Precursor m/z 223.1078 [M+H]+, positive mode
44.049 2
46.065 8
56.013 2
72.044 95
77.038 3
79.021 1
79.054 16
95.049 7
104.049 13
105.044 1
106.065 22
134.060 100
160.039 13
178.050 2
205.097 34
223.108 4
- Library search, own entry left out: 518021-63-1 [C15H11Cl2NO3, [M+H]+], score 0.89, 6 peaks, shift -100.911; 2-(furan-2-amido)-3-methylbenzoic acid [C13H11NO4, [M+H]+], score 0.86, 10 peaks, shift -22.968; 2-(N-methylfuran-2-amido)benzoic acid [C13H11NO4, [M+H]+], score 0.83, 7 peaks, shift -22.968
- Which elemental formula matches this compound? C11H14N2O3
- Deduced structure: Cc1ccc(NC(=O)N(C)C)c(C(=O)O)c1
- Instrument: Orbitrap ID-X
- Collision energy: merged NCE 15/20/60
